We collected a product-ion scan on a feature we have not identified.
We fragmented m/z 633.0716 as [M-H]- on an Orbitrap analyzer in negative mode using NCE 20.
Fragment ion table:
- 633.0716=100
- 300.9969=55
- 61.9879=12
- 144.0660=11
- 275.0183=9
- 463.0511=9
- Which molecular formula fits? C27H22O18
- Which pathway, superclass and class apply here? Shikimates and Phenylpropanoids > Phenolic acids (C6-C1) > Gallotannins
- Tentative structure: OC1C2COC(=O)c3cc(O)c(O)c(O)c3-c3c(cc(O)c(O)c3O)C(=O)OC1C(O)C(OC(=O)c1cc(O)c(O)c(O)c1)O2
- Compound: Corilagin
- In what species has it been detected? Geranium thunbergii, Punica granatum, Phyllanthus urinaria and 43 more
